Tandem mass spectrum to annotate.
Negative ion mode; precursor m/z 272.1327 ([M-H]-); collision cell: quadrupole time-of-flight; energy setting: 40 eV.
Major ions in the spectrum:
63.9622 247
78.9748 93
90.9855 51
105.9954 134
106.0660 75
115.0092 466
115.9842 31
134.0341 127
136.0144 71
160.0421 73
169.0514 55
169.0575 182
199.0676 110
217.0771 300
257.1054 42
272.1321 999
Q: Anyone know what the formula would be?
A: C13H23NO3S
Q: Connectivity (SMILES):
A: O=S(=O)(CC1CC1)NC1CCOC2(CCCC2)C1
